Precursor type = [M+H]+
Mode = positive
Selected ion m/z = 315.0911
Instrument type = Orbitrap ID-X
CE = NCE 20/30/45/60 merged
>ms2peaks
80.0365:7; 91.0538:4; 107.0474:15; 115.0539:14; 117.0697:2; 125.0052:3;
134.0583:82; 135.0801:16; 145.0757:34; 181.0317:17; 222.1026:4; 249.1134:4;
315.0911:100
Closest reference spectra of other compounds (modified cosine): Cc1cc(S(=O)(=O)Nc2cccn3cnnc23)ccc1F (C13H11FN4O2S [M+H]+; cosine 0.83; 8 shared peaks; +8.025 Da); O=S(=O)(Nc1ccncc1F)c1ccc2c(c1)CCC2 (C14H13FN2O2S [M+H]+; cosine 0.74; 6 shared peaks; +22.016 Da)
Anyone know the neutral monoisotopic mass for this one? 314.0837
Formula: C15H14N4O2S
Exercise: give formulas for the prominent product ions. 181.0317 C9H9O2S+, 134.0583 C6H6N4+, 125.0052 C6H5OS+, 115.0539 C9H7+, 91.0538 C7H7+
Which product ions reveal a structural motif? 91.0538 = benzyl/tropylium
Propose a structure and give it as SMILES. O=S(=O)(Nc1cccn2cnnc12)c1ccc2c(c1)CCC2
Identity: N-{[1,2,4]TRIAZOLO[4,3-A]PYRIDIN-8-YL}-2,3-DIHYDRO-1H-INDENE-5-SULFONAMIDE
